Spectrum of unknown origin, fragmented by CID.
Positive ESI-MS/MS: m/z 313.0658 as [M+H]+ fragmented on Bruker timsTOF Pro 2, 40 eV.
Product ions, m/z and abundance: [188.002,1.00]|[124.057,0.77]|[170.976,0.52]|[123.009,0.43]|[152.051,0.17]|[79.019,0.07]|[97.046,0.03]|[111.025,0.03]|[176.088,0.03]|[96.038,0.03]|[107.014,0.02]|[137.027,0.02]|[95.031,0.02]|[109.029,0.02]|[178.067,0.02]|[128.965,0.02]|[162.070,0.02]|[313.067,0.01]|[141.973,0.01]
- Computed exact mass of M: 312.0580
- What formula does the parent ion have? C13H14FN2O4S+
- Which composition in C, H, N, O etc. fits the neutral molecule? C13H13FN2O4S
- Can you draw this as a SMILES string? O=S(N)(=O)c1cc(C(=O)N(C)c2ccc(F)cc2)oc1C
- Which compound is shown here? N-(4-fluorophenyl)-N,5-dimethyl-4-sulfamoylfuran-2-carboxamide
